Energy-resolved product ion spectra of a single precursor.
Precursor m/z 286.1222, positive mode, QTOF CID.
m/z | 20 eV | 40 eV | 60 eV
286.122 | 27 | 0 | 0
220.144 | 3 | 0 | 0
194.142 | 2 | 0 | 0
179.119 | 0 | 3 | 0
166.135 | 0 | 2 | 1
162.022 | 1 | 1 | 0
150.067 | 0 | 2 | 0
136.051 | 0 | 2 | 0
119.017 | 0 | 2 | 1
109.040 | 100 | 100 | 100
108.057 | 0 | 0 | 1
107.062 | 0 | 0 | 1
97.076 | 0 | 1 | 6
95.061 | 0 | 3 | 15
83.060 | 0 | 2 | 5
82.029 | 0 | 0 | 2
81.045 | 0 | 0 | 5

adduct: [M+H]+
formula: C12H19N3O3S
smiles: CCCN(C(=O)c1ccnn1C)C1CCS(=O)(=O)C1
